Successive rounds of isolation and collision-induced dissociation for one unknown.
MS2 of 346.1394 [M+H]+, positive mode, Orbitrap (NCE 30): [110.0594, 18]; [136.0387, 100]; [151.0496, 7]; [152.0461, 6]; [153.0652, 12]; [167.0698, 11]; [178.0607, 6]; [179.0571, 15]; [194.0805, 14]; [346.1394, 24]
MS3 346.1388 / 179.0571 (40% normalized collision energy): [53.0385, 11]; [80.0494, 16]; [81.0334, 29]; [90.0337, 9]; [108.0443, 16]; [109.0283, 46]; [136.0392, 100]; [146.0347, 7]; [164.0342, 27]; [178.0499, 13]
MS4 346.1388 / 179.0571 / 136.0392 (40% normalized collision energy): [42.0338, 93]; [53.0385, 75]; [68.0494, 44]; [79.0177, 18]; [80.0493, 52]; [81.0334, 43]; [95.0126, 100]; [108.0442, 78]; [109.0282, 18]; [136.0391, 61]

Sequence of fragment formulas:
C17H20N3O5+, minus C8H11N2O2 gives C9H9NO3+, minus C2H3O gives C7H6NO2+
formula	C17H19N3O5
smiles	COc1cc(OC)c(OC)cc1C=NNC(=O)c1ccc(=O)n(C)c1
